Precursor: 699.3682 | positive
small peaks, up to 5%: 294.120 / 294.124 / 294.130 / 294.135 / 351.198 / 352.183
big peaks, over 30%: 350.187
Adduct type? [2M+H]+
What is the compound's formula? C21H23N3O2
Which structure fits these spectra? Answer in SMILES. n1cc(C(=O)N(c2ccccc2)C2CC2C)cc2c(C(C)(C)C)noc12
Which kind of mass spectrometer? Bruker timsTOF Pro 2
Collision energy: 20 eV
